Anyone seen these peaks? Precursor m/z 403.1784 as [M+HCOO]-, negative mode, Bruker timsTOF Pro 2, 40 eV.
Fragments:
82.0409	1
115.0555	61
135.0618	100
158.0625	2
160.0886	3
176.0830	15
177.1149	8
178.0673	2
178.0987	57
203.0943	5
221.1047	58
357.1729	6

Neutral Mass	358.1805
Precursor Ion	C20H24FN4O4-
Neutral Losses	CH2O2 (formic acid from the adduct) to 357.1729
Formula	C19H23FN4O2
Rdbe	10
Name	4-(2-fluorophenyl)-N-{[(1R,2R,4S)-2-hydroxy-4-(5-methyl-4H-1,2,4-triazol-3-yl)cyclopentyl]methyl}but-3-enamide
Smiles	Cc1nnc(C2CC(O)C(CNC(=O)CC=Cc3ccccc3F)C2)[nH]1
